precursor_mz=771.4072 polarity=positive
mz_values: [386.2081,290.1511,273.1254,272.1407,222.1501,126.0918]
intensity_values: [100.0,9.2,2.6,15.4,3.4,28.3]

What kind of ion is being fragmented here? [2M+H]+
Which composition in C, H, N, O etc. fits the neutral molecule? C21H27N3O4
Which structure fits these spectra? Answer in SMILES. Cn1c(=O)oc2cc(NC(=O)C3CCC(NC(=O)C4CCCC4)CC3)ccc21
MS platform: Bruker timsTOF Pro 2
CE: 20/40/60 eV combined
CCS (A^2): 274.1
